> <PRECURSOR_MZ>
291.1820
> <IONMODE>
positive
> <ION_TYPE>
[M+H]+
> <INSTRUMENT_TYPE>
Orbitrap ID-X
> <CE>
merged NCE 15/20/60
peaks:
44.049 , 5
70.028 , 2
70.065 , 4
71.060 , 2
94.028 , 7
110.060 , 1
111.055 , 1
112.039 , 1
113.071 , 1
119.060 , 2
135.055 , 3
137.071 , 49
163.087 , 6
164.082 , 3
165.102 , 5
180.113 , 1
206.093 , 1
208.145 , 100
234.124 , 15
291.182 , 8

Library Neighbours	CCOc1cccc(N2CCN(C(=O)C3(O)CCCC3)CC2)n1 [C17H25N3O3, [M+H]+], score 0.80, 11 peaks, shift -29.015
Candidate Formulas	C8H22N10S (-0.8 ppm), C15H22N4O2 (+1.5 ppm), C10H23ClN8 (+4.5 ppm); 7 CHNOPSFCl formulas within 5 ppm
Formula	C15H22N4O2
Fragments	234.124 C12H16N3O2+, 208.145 C11H18N3O+, 137.071 C7H9N2O+
Smiles	CCOc1cccc(N2CCN(C(=O)NC3CC3)CC2)n1
